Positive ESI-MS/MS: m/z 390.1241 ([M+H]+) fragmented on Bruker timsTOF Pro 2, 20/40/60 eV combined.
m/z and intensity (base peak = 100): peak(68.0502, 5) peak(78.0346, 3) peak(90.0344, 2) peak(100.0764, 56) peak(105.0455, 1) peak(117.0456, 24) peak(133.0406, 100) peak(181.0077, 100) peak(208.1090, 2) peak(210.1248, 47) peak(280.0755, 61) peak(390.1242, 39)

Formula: C17H19N5O4S
Output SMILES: COC1CC(c2nc(C3CC3)no2)N(S(=O)(=O)c2c[nH]c3ncccc23)C1
